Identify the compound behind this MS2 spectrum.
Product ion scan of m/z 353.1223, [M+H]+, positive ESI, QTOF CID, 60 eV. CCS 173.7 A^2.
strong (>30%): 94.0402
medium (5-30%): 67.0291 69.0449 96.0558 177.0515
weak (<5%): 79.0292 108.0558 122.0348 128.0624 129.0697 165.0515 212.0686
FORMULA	C16H15F3N4O2
RDBE	10
GROUPS	amide, alcohol, aniline nitrogen, benzene ring, pyrrolidine, trifluoromethyl
SMILES	Nc1nccnc1C(=O)N1CC(O)CC1c1cccc(C(F)(F)F)c1
